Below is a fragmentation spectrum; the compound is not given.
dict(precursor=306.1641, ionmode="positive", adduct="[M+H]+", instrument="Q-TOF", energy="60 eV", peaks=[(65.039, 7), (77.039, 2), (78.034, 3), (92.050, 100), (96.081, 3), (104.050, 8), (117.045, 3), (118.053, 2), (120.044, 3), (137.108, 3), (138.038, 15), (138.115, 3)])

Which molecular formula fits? C16H23N3OS
Write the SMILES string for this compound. CSCc1cccnc1C(=O)N1CCN2CCCCC2C1
